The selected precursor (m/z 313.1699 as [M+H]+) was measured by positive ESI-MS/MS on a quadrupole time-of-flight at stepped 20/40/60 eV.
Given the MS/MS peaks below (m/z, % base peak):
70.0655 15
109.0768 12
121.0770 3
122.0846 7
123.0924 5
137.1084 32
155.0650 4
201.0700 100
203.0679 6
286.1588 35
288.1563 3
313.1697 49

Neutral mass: 312.1620
Which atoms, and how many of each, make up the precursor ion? C14H25N4O2S+
What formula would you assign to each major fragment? 286.1588 C13H24N3O2S+, 201.0700 C8H13N2O2S+, 155.0650 C7H11N2S+, 137.1084 C8H13N2+, 123.0924 C7H11N2+, 122.0846 C7H10N2+, 109.0768 C6H9N2+
Formula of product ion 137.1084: C8H13N2+
Suggest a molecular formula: C14H24N4O2S
Calc. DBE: 5
Functional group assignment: nitrile, sulfonamide, pyrazole
Structure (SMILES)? CCc1nn(C)c(CC)c1S(=O)(=O)NC(C#N)C(C)(C)C
